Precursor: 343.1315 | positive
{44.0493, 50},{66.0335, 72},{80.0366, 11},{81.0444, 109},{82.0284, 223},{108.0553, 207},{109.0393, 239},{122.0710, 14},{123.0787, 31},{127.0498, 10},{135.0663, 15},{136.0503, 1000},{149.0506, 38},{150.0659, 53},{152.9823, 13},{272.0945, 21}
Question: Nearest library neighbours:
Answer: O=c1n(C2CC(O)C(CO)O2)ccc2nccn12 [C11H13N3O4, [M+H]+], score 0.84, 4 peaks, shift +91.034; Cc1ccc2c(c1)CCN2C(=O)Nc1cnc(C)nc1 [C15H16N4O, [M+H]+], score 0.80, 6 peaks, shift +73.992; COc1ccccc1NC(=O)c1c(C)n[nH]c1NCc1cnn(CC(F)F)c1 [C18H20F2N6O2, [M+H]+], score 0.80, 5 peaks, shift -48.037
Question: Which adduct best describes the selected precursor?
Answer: [M+H]+
Question: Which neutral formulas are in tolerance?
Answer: C10H23ClN6O3S (+0.4 ppm), C16H15FN6O2 (+0.5 ppm), C17H19N4O2P (-1.0 ppm), C10H21Cl2FN8 (-2.3 ppm), C14H25F2O3PS (+3.6 ppm); 37 CHNOPSFCl formulas within 5 ppm
Question: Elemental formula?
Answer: C16H15FN6O2
Question: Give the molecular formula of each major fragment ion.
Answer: 150.0659 C7H8N3O+, 108.0553 C5H6N3+, 82.0284 C4H4NO+, 81.0444 C4H5N2+, 44.0493 C2H6N+
Question: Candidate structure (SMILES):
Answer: CNC(=O)CN(C)c1ncncc1-c1nc(-c2ccccc2F)no1
Question: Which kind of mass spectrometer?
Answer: Orbitrap ID-X
Question: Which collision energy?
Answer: NCE 60
